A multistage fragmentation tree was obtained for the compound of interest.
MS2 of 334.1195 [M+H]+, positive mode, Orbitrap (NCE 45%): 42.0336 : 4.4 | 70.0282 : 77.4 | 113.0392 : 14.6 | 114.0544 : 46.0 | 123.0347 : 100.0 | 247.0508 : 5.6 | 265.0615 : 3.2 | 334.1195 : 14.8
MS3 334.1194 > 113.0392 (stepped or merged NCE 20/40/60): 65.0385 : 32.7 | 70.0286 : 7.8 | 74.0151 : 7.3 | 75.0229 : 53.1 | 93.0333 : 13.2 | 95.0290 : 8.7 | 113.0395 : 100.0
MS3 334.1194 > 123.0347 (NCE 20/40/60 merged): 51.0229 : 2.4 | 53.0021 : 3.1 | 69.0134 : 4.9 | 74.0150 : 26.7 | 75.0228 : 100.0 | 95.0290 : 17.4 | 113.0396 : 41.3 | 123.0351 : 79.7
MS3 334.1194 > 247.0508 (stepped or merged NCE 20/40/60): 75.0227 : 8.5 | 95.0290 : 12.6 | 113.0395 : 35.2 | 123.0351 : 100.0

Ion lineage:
C16H17FN3O4+ -(C4H9NO)-> C12H8FN2O3+
FORMULA	C16H16FN3O4
SMILES	c1(=O)cc(OC)c(C(=O)N2CCOCC2)nn1-c1ccc(F)cc1
